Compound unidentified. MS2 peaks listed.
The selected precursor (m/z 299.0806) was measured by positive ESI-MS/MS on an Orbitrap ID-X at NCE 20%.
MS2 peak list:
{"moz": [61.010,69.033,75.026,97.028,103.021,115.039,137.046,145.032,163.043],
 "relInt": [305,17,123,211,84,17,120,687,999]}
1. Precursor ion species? [M+H]+
2. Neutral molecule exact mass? 298.0736
3. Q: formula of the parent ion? C11H15N4O4S+
4. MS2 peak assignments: 163.043 C6H11O3S+; 145.032 C6H9O2S+; 137.046 C5H5N4O+; 103.021 C4H7OS+; 97.028 C5H5O2+; 75.026 C3H7S+; 61.010 C2H5S+
5. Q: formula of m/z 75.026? C3H7S+
6. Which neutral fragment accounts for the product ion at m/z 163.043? C5H4N4O
7. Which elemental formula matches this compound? C11H14N4O4S
8. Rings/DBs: 7
9. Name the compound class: 5-deoxy-5-thionucleosides
10. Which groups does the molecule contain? alcohol, thioether, imidazole, pyrimidine
11. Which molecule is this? 5'-Methylthioinosine
12. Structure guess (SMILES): CSCC1OC(n2cnc3c(=O)nc[nH]c32)C(O)C1O
